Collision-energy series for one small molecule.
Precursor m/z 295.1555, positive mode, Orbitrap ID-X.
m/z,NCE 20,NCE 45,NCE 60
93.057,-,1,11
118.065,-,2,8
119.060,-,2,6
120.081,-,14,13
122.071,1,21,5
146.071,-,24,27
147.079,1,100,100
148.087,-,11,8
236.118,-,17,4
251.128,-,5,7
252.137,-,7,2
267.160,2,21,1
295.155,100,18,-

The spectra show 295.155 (C17H19N4O+) as the strongest signal at low energy, with 147.079 (C8H9N3+) taking its place at high energy.
- Which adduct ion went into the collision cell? [M+H]+
- Top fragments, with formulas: 267.160 C16H19N4+; 148.087 C8H10N3+; 147.079 C8H9N3+; 146.071 C8H8N3+; 120.081 C8H10N+
- Which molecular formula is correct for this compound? C17H18N4O
- Proposed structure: Cc1cccc(N(C)C(=O)c2cc(C)nc3n[nH]c(C)c23)c1
